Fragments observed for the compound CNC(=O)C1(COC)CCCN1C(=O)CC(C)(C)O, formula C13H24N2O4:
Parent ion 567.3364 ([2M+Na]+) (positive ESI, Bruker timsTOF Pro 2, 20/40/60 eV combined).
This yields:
low abundance:
219.111 [C10H16N2NaO2+], 237.122 [C10H18N2NaO3+]
less abundant:
195.112 [C8H16N2NaO2+]
abundant:
295.163 [C13H24N2NaO4+]
Collision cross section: 231.0
